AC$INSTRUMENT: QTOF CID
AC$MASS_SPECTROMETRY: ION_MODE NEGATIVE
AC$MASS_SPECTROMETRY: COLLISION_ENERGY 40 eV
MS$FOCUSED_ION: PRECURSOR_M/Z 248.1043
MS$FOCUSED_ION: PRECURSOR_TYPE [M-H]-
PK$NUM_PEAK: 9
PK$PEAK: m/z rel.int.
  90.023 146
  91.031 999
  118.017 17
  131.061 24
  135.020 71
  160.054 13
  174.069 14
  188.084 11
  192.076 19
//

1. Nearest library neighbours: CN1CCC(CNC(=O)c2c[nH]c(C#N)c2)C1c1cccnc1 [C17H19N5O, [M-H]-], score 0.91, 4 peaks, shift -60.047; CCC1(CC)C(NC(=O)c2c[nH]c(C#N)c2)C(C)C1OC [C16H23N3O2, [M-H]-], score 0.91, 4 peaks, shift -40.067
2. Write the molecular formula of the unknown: C12H15N3O3
3. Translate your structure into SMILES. N#Cc1c[nH]c(C(=O)N2CC(C)OC(CO)C2)c1
4. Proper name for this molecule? 5-[2-(hydroxymethyl)-6-methylmorpholine-4-carbonyl]-1H-pyrrole-3-carbonitrile
